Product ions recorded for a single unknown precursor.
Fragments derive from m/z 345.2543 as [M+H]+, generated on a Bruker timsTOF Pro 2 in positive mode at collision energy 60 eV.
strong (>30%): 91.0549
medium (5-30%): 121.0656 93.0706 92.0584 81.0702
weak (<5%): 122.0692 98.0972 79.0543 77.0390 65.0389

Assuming [M+H]+, what neutral mass results? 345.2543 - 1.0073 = 344.2470 Da.
Entry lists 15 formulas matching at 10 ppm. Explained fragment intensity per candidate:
C14H32N8S -0.1 ppm, 93%
C18H33FN2O3 -1.4 ppm, 98%
C21H32N2O2 +1.9 ppm, 99%
C11H30F2N8O2 +3.0 ppm, 88%
C14H29FN8O +6.4 ppm, 100%
Candidate C21H32N2O2 preferred (+1.9 ppm, RDBE 7); candidates such as C14H29FN8O achieve the same coverage only with more heteroatom kinds.
Identify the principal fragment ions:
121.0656 C8H9O+, loss of C13H24N2O
93.0706 C7H9+, loss of C14H24N2O2
91.0549 C7H7+, loss of C14H26N2O2
81.0702 C6H9+, loss of C15H24N2O2
Confirmed: COc1ccccc1C1(CNC2CCC(NC(C)=O)CC2)CCCC1 (C21H32N2O2).
